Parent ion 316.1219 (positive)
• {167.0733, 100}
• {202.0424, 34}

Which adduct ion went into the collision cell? [M+H]+
Elemental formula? C17H18ClN3O
Annotated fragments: 202.0424 C12H9ClN+, 167.0733 C12H9N+
Report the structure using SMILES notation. O=C(CNC(c1cccc(Cl)c1)c1ccccn1)NC1CC1
Identify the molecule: 2-{[(3-chlorophenyl)(pyridin-2-yl)methyl]amino}-N-cyclopropylacetamide
Instrument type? Bruker timsTOF Pro 2
CE: 40 eV
CCS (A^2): 175.8
